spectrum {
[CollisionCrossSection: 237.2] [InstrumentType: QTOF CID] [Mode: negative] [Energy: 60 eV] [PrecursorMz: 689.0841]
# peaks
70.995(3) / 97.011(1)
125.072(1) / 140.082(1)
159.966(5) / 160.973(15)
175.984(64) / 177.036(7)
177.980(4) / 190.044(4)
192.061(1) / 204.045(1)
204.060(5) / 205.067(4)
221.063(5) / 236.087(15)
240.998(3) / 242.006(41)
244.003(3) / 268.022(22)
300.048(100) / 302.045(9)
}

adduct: [2M-H]-
neutral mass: 345.0453
formula: C12H15N3O5S2
fragments: 300.048 C11H14N3O3S2-; 242.006 C8H8N3O2S2-; 175.984 C5H6NO2S2-; 160.973 C5H5O2S2-
groups: carboxylic acid, methoxy, sulfonamide, thiophene, pyrazole
smiles: COCCn1ccc(NS(=O)(=O)c2cc(C)c(C(=O)O)s2)n1
name: 5-{[1-(2-methoxyethyl)-1H-pyrazol-3-yl]sulfamoyl}-3-methylthiophene-2-carboxylic acid
